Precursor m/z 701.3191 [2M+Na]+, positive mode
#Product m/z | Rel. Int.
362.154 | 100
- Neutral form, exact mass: 339.1646
- What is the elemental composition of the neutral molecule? C18H23F2NO3
- MS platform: Bruker timsTOF Pro 2
- Which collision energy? 60 eV
- Collision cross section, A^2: 265.1
